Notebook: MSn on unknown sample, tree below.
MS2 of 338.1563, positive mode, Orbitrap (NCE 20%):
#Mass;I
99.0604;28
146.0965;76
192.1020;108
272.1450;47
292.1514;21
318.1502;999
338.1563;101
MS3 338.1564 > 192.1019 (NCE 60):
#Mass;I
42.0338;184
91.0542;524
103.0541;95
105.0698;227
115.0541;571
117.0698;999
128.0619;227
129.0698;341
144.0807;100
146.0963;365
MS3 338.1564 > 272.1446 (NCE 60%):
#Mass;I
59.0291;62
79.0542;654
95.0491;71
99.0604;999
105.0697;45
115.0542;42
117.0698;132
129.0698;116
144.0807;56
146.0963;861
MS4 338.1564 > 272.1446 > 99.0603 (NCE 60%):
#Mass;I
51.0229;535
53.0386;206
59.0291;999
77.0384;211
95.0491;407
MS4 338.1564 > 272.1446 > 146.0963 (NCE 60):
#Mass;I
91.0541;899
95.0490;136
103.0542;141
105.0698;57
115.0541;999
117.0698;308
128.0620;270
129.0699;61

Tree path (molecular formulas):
C18H22F2NO3+ -(C7H8F2O)-> C11H14NO2+
C18H22F2NO3+ -(CH3FO2)-> C17H19FNO+ -(C11H11NO)-> C6H8F+
C18H22F2NO3+ -(CH3FO2)-> C17H19FNO+ -(C7H7FO)-> C10H12N+
ADDUCT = [M+H]+
FORMULA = C18H21F2NO3
SMILES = O=C(C1CCC(F)(F)CC1)N1CCC(C(=O)O)(c2ccccc2)C1
